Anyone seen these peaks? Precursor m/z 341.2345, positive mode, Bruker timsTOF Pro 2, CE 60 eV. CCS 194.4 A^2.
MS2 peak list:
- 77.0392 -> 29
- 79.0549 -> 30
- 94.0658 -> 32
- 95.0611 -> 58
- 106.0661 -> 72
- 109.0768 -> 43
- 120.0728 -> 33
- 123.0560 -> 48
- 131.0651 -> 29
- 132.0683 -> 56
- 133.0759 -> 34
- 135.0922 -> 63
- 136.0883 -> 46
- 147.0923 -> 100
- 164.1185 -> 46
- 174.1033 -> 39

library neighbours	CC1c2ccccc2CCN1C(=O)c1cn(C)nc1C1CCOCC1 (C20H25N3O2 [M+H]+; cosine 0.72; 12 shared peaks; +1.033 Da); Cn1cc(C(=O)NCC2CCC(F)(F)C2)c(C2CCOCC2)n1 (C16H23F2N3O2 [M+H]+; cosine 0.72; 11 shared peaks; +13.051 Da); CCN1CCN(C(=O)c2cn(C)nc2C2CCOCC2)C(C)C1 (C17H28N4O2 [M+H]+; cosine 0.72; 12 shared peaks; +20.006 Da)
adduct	[M+H]+
candidate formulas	C18H33N2O2P (-2.2 ppm), C20H28N4O (+2.7 ppm), C10H26F2N10O (+3.9 ppm), C17H32N4OS (-7.2 ppm), C17H34F2O2S (+7.2 ppm); 20 CHNOPSFCl formulas within 10 ppm
formula	C20H28N4O
fragments	147.0923 C9H11N2+; 135.0922 C8H11N2+; 132.0683 C8H8N2+; 106.0661 C7H8N+; 95.0611 C5H7N2+
diagnostic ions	77.0392 = phenyl
smiles	CCc1ccc(NC(=O)c2cn(C)nc2C2CCCNC2)cc1CC
